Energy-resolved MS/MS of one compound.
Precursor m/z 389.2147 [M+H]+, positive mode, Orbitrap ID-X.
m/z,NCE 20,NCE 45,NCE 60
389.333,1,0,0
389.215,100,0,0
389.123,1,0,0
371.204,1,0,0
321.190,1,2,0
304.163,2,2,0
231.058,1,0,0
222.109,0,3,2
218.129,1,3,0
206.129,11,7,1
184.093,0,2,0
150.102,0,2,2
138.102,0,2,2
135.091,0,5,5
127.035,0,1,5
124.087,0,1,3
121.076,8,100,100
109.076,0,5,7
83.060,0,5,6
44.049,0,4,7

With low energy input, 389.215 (C21H27F2N4O+) is the prominent product ion; with high energy input, 121.076 (C7H9N2+) is.
{"fragments": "206.129 C11H16N3O+; 121.076 C7H9N2+", "formula": "C21H26F2N4O", "smiles": "C(Cc1c(F)cccc1F)CN1CC(NC(=O)C2CC2)C(c2nccn2C)C1"}
